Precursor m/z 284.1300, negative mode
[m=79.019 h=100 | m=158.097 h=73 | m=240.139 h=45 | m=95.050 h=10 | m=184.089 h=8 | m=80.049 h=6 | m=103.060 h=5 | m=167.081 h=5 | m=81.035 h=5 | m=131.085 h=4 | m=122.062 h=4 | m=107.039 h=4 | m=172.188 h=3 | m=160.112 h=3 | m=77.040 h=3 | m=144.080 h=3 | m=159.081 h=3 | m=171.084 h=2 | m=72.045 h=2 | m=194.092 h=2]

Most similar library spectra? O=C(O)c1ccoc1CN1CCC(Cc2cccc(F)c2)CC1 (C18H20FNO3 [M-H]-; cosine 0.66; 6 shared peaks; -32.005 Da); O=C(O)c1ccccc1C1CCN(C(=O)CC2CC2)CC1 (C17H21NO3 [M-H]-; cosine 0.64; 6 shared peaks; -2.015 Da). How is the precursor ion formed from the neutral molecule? [M-H]-. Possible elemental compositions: C12H22F3NOS (-0.5 ppm), C9H21ClFN5O2 (+1.7 ppm), C17H19NO3 (+2.7 ppm); 24 CHNOPSFCl formulas within 10 ppm. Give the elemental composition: C17H19NO3. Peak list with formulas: 240.139 C16H18NO-; 158.097 C11H12N-; 79.019 C5H3O-. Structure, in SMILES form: O=C(O)c1occc1CN1CCC(c2ccccc2)CC1. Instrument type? Bruker timsTOF Pro 2. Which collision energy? 40 eV. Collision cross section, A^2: 175.8.
